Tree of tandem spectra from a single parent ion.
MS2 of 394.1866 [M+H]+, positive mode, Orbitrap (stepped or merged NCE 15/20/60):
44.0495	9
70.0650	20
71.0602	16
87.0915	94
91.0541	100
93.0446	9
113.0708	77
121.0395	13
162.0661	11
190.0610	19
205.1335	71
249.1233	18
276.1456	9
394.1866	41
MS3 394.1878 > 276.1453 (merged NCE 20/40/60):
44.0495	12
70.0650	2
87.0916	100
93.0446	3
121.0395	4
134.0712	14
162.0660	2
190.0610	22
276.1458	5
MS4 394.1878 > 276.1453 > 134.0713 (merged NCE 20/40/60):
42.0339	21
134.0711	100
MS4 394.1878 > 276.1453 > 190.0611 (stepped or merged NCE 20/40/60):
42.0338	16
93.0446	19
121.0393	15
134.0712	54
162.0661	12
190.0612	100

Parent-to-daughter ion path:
C21H24N5O3+ -(C8H6O)-> C13H18N5O2+ -(C6H10N2O2)-> C7H8N3+
C21H24N5O3+ -(C8H6O)-> C13H18N5O2+ -(C4H10N2)-> C9H8N3O2+
- Which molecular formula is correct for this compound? C21H23N5O3
- Structure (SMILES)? Cn1cc(NC(=O)N2CCN(C(=O)Cc3ccccc3)CC2)c(-c2ccco2)n1
